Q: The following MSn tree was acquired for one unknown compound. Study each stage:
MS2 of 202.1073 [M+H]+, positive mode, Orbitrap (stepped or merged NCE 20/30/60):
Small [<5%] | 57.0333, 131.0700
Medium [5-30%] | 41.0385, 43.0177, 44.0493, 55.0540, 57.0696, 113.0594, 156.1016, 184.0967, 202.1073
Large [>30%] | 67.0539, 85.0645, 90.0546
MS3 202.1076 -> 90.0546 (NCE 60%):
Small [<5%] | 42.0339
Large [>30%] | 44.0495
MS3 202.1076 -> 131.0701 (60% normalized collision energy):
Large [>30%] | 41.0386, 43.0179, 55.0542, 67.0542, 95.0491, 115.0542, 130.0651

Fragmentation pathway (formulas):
C9H16NO4+ -(C6H8O2)-> C3H8NO2+
{"formula": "C9H15NO4", "name": "2-(oxan-4-ylformamido)propanoic acid", "smiles": "O=C(O)C(C)NC(=O)C1CCOCC1"}
